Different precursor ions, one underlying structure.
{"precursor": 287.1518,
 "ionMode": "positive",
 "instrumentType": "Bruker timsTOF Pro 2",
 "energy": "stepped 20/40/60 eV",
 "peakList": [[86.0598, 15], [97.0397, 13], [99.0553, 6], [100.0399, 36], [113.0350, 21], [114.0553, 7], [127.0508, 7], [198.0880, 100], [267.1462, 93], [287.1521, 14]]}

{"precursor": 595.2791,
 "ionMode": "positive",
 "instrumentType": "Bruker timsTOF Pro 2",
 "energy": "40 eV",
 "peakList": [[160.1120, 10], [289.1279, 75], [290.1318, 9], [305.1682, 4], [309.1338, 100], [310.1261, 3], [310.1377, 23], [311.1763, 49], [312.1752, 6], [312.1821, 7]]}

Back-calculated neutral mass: 286.1445 from 287.1518 as [M+H]+; 286.1449 from 595.2791 as [2M+Na]+.
Which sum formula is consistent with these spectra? C12H19FN4O3. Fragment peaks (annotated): from the [2M+Na]+ precursor, 309.1338 C12H19FN4NaO3+. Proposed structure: Cc1noc(COCC(=O)N2CCNCC(C)(F)C2)n1.
